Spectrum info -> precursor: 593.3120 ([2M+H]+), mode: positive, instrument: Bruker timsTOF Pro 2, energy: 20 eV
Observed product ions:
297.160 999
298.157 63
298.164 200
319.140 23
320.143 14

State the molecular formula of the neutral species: C18H20N2O2. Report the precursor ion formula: C36H41N4O4+. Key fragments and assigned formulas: 297.160 C18H21N2O2+.
